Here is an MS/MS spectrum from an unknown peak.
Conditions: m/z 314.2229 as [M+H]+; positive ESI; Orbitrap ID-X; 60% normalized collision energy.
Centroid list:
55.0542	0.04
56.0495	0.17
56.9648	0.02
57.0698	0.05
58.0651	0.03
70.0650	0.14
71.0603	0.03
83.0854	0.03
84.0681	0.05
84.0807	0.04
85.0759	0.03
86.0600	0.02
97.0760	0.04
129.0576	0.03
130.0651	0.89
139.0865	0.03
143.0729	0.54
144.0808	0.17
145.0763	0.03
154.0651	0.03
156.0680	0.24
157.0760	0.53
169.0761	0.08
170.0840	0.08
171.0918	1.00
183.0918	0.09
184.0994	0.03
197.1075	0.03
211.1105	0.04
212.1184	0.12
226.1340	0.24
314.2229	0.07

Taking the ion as [M+H]+, the neutral mass is 314.2229 - 1.0073 = 313.2156 Da.
Accurate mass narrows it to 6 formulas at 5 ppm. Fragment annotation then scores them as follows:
C19H27N3O +0.7 ppm, 100%
C9H25F2N9O +1.9 ppm, 59%
C16H28FN3O2 -3.0 ppm, 14%
C17H32NO2P -4.6 ppm, 11%
C14H27F4N3 +4.8 ppm, 13%
Chosen: C19H27N3O. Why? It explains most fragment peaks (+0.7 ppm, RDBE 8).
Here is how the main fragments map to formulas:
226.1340 C14H16N3+, loss of C5H12O
171.0918 C11H11N2+, loss of C8H17NO
157.0760 C10H9N2+, loss of C9H19NO
156.0680 C10H8N2+, loss of C9H20NO
130.0651 C9H8N+, loss of C10H20N2O
70.0650 C4H8N+, loss of C15H20N2O
56.0495 C3H6N+, loss of C16H22N2O
Result: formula C19H27N3O, SMILES CC(C)(C)C(O)CN1CCN(c2ccnc3ccccc23)CC1
